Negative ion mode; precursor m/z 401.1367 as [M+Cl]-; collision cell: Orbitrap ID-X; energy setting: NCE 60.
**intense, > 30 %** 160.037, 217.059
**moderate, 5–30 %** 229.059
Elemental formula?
C18H21F3N4O
Which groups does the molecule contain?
amide, tertiary amine, benzene ring, piperidine, pyrazole, trifluoromethyl
Proposed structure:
Cn1nccc1C1CCCN(CC(=O)Nc2cccc(C(F)(F)F)c2)C1
